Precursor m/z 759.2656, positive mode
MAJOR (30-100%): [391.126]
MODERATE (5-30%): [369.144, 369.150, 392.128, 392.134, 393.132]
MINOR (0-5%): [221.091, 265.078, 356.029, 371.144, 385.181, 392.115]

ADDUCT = [2M+Na]+
FORMULA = C20H20N2O5
SMILES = O=C(O)COc1cccc(C(=O)N2CCNC(=O)CC2c2ccccc2)c1
INSTRUMENT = Bruker timsTOF Pro 2
COLLISION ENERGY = 40 eV
CCS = 269.4
